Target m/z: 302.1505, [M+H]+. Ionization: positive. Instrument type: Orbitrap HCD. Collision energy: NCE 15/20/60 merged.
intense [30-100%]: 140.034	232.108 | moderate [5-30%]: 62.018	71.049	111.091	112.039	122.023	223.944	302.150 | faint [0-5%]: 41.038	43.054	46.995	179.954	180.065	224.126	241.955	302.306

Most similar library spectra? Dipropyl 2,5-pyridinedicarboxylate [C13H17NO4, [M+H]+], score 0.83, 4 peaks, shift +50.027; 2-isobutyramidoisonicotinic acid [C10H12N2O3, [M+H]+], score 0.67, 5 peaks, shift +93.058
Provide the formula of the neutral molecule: C16H19N3O3
PRECURSOR_FORMULA: C16H20N3O3+
What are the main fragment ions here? 232.108 C12H14N3O2+; 122.023 C6H4NO2+; 111.091 C6H11N2+; 71.049 C4H7O+
Does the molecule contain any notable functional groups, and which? amide, nitrile, pyridine, piperidine
Candidate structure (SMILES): N#CC1CCN(C(=O)c2cccnc2OC2CCOC2)CC1
